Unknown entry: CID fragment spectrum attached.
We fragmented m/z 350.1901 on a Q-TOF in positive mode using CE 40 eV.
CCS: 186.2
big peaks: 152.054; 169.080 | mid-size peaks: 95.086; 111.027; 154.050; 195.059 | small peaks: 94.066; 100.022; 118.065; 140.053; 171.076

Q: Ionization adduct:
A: [M+H]+
Q: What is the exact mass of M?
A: 349.1824
Q: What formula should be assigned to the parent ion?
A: C18H28N3O2S+
Q: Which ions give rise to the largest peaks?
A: 195.059 C9H11N2OS+; 169.080 C8H13N2S+; 152.054 C8H10NS+
Q: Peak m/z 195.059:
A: C9H11N2OS+
Q: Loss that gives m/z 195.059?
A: C9H17NO
Q: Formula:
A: C18H27N3O2S
Q: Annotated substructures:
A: urea, pyrrolidine, thiazole
Q: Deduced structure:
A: Cc1nc(C2CCCN2C(=O)NC2CCCC23CCOCC3)cs1
